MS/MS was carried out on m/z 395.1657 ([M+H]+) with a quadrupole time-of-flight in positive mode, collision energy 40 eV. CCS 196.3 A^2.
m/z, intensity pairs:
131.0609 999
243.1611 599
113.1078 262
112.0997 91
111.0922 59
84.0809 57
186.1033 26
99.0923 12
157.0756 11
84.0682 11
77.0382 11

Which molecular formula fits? C20H22N6OS. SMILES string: CC(c1nc(-c2cccs2)no1)N1CCN(Cc2ccc3cn[nH]c3c2)CC1.
